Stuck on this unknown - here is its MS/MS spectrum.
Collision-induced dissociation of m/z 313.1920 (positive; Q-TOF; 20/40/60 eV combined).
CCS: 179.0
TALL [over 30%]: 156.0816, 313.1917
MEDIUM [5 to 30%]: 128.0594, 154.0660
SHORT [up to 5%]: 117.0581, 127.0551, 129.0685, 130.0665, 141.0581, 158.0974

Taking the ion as [M+H]+, the neutral mass is 313.1920 - 1.0073 = 312.1847 Da.
A 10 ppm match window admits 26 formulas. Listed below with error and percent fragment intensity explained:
C16H25FN2O3 -0.6 ppm, 9%
C10H26FN6O2P +2.7 ppm, 96%
C19H24N2O2 +3.0 ppm, 98%
C9H22F2N8O2 +4.3 ppm, 96%
C14H22F2N6 -8.6 ppm, 8%
Tie-break: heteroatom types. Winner C19H24N2O2 (+3.0 ppm, RDBE 9); runner-up C9H22F2N8O2 needs more element kinds.
Interpreting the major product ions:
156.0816 C11H10N+, loss of C8H15NO2
154.0660 C11H8N+, loss of C8H17NO2
141.0581 C10H7N+, loss of C9H18NO2
117.0581 C8H7N+, loss of C11H18NO2
Product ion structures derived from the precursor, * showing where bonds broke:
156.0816 *Cc1cc(C)c2ncccc2c1
154.0660 *Cc1cc(C)c2ncccc2c1
141.0581 *c1cc(C)c2ncccc2c1
Result: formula C19H24N2O2, SMILES Cc1cc(CN2CCCC(CCC(=O)O)C2)cc2cccnc12
A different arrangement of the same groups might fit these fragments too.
